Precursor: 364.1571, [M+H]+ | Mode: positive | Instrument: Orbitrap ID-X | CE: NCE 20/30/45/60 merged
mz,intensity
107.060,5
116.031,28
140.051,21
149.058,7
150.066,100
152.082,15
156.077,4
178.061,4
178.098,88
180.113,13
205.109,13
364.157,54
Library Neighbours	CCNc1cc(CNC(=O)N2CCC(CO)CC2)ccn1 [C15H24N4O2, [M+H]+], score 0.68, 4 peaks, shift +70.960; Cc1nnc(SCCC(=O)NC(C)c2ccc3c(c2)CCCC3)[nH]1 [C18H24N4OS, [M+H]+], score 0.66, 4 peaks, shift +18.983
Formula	C17H19F2N5O2
Fragments	180.113 C9H14N3O+; 178.098 C9H12N3O+; 152.082 C7H10N3O+; 150.066 C7H8N3O+; 116.031 C5H4F2N+
Smiles	CCn1nc2c(cc1=O)CN(C(=O)NC(C)c1c(F)cncc1F)CC2
